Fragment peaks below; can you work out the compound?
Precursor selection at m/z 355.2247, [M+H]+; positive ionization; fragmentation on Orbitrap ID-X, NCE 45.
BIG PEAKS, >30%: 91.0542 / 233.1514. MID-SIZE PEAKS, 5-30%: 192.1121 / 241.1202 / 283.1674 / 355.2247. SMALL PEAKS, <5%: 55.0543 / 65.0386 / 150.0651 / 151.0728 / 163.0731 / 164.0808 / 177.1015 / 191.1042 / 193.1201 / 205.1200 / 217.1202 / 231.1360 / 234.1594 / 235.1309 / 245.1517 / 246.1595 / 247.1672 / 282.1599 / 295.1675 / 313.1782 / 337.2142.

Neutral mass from [M+H]+: 355.2247 - 1.0073 = 354.2174 Da.
Mass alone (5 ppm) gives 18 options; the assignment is C19H26N6O, error +1.7 ppm, RDBE 10.
Fragment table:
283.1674 C15H19N6+, loss of C4H8O
241.1202 C12H13N6+, loss of C7H14O
233.1514 C11H17N6+, loss of C8H10O
231.1360 C11H15N6+, loss of C8H12O
217.1202 C10H13N6+, loss of C9H14O
205.1200 C9H13N6+, loss of C10H14O
91.0542 C7H7+, loss of C12H20N6O; benzyl/tropylium
Substructure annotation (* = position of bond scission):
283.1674 *Nc1nc(NCc2ccccc2)c2ncn(CCC)c2n1
241.1202 *Nc1nc(NCc2ccccc2)c2ncn(*)c2n1
233.1514 *Nc1nc(NC(*)CC)nc2c1ncn2CCC
231.1360 *Nc1nc(NC(*)CC)nc2c1ncn2CCC
Compound: Ca2+ channel agonist 1. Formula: C19H26N6O. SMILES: CCCn1cnc2c(NCc3ccccc3)nc(NC(CC)CO)nc21.
